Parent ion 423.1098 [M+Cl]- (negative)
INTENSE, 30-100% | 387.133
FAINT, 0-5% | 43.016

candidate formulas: C21H19F3N2O2 (+1.4 ppm), C12H26Cl2N6O4 (+2.9 ppm), C18H23ClF6 (+3.0 ppm), C16H30Cl2O6 (-4.0 ppm); 63 CHNOPSFCl formulas within 5 ppm
formula: C21H19F3N2O2
smiles: O=C(Nc1ccc2c(c1)N(C(=O)C1CC1)CCC2)c1ccc(C(F)(F)F)cc1
instrument: Orbitrap ID-X
collision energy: NCE 20%
